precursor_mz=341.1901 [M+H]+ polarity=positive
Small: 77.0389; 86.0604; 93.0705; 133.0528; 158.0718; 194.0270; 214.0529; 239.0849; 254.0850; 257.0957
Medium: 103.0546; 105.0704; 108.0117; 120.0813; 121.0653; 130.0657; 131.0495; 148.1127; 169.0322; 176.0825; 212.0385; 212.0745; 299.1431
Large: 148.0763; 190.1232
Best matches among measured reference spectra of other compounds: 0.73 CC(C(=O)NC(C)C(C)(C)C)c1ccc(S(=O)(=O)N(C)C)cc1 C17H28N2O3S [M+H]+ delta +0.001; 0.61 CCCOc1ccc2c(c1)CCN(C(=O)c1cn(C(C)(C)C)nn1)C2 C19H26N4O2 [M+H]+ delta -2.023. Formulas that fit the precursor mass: C25H24O (+0.3 ppm), C17H28N2O3S (+2.2 ppm), C22H28OS (-9.6 ppm), C13H30ClN4O2P (+9.8 ppm); 41 CHNOPSFCl formulas within 10 ppm. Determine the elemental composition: C17H28N2O3S. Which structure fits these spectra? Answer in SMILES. CC(C(=O)N(C(C)C)C(C)C)c1ccc(S(=O)(=O)N(C)C)cc1. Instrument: Bruker timsTOF Pro 2. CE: 40 eV. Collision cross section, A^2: 186.9.
